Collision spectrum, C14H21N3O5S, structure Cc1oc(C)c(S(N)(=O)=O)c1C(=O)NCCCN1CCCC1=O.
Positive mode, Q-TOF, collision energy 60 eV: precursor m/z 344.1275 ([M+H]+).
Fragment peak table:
67.018 (8), 68.049 (10), 69.033 (9), 70.065 (22), 82.065 (5), 84.045 (4), 97.028 (2), 98.060 (100), 110.061 (26), 125.107 (4), 126.092 (41), 137.024 (8), 138.031 (13), 138.056 (3), 139.039 (21), 165.996 (5), 184.007 (2), 202.018 (11)
Ion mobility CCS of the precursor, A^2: 176.2
